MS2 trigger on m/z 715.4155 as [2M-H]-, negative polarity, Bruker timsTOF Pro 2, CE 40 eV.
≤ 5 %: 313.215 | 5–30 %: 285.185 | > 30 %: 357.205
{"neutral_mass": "358.2117", "formula": "C18H26N6O2", "fragments": "357.205 C18H25N6O2-, 285.185 C15H21N6-", "smiles": "CC(C)(C)c1cc(N2CCCC(c3nncn3CC)C2)nc(C(=O)O)n1"}
